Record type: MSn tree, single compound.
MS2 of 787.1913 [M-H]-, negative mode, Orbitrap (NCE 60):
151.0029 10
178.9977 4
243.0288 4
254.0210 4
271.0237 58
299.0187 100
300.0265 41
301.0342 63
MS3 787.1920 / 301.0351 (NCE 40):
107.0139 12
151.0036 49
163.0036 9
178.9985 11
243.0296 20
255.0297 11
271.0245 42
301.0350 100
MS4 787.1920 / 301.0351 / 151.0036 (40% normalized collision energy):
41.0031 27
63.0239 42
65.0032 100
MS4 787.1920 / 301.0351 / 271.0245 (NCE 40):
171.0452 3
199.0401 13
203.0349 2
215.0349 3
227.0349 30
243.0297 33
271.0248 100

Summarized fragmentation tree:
C33H39O22-, minus C18H30O15 gives C15H9O7-, minus CH2O gives C14H7O6-
formula	C33H40O22
class	Flavonoids
smiles	O=c1c(OC2OC(CO)C(O)C(O)C2O)c(-c2ccc(O)c(O)c2)oc2cc(OC3OC(COC4OC(CO)C(O)C(O)C4O)C(O)C(O)C3O)cc(O)c12
name	Quercetin 3-O-beta-D-glucose-7-O-beta-D-gentiobioside
